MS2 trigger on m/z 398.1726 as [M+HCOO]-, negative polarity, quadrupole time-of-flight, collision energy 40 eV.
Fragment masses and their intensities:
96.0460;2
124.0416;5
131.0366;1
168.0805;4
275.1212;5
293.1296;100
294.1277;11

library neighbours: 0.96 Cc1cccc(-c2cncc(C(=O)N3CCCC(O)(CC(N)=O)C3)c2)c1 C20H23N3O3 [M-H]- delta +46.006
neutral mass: 353.1739
candidate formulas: C20H23N3O3 (+1.3 ppm), C12H27N5O5S (+3.1 ppm), C15H32ClN3S2 (+5.0 ppm), C15H29F2N3S2 (-7.6 ppm); 46 CHNOPSFCl formulas within 10 ppm
formula: C20H23N3O3
smiles: Cc1ccc(-c2cncc(C(=O)N3CCCC(O)(CC(N)=O)C3)c2)cc1
